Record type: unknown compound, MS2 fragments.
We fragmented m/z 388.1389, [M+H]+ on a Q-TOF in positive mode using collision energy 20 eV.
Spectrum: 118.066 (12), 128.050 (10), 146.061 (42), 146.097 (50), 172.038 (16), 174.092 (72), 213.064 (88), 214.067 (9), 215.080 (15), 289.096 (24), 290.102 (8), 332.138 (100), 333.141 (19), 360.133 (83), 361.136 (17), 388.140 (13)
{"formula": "C19H16F3N5O", "groups": "amide; benzene ring; trifluoromethyl", "smiles": "CC(C(=O)N1CCc2ccccc21)n1nnc(-c2cccc(C(F)(F)F)c2)n1"}
